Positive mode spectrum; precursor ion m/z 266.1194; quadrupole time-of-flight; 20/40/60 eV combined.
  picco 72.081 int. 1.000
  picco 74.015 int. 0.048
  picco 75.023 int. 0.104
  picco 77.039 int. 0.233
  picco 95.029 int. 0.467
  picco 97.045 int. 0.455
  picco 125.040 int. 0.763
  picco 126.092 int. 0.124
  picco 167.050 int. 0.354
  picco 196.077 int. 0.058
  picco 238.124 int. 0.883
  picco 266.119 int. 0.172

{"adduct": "[M+H-NH3]+", "formula": "C14H19FN2O3", "neutral_losses": "CO (carbon monoxide) to 238.124", "diagnostic_ions": "77.039 = phenyl", "rdbe": "6", "smiles": "CC(C)(CNC(=O)CCOc1ccccc1F)C(N)=O"}
